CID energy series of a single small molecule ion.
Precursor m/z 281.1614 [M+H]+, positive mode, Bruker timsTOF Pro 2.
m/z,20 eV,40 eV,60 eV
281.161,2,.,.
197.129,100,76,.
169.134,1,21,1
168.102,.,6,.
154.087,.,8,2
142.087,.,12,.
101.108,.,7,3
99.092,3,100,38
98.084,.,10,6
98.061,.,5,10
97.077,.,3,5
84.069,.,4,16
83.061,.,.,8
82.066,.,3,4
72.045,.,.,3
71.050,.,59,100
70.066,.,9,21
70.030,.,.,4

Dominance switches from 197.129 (C10H17N2O2+) to 71.050 (C4H7O+) across the collision energy range.
{"fragments": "197.129 C10H17N2O2+, 169.134 C9H17N2O+, 142.087 C7H12NO2+, 99.092 C5H11N2+, 98.061 C5H8NO+, 84.069 C4H8N2+, 71.050 C4H7O+, 70.066 C4H8N+", "formula": "C13H20N4O3", "smiles": "Cc1noc(CN2CCN(C(=O)C3CCCO3)CC2)n1"}
